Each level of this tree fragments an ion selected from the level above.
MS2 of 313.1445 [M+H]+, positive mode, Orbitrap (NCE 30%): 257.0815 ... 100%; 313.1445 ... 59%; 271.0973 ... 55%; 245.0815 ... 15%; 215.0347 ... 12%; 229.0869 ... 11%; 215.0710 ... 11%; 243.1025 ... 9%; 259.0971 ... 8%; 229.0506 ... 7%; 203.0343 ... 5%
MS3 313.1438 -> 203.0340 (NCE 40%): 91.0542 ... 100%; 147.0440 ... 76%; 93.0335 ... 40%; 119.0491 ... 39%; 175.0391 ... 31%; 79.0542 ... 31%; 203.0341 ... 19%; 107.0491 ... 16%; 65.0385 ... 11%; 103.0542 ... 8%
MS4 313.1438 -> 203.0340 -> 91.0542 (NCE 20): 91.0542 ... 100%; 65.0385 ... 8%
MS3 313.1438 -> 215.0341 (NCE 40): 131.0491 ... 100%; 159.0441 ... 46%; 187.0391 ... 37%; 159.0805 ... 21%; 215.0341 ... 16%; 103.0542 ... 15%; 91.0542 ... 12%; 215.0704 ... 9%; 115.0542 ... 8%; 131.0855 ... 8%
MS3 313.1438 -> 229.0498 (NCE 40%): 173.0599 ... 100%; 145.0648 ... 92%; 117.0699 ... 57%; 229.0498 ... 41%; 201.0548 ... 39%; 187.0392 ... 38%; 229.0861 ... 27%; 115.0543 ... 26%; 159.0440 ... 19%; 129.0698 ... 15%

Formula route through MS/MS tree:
C19H21O4+ -(C8H14)-> C11H7O4+
C19H21O4+ -(C7H14)-> C12H7O4+
C19H21O4+ -(C6H12)-> C13H9O4+
1. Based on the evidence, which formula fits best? C19H20O4
2. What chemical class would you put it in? Coumarins and derivatives / Pyranocoumarins
3. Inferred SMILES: C=CC(C)(C)c1c2c(c(O)c3ccc(=O)oc13)C=CC(C)(C)O2
4. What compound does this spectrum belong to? nor-Dentatin
5. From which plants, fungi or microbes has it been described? Clausena excavata, Citrus trifoliata, Paramignya monophylla and others
